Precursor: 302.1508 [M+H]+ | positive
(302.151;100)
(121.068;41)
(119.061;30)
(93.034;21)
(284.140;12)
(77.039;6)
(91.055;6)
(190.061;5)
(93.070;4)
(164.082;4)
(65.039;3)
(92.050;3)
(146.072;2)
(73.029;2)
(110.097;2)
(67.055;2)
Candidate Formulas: C13H20FN3O4 (-0.9 ppm), C8H21ClFN7O2 (+2.0 ppm), C16H19N3O3 (+2.9 ppm), C10H21F2N3O5 (-4.7 ppm), C9H24FN5OS2 (+9.6 ppm); 30 CHNOPSFCl formulas within 10 ppm
Formula: C16H19N3O3
Precursor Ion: C16H20N3O3+
Neutral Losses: H2O (water) to 284.140
Rdbe: 9
Smiles: c1cc(C(=O)NC2C3CCC(C3)C2C(=O)O)nc(C2CC2)n1
Instrument: Bruker timsTOF Pro 2
Collision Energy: stepped 20/40/60 eV
Ccs: 174.4
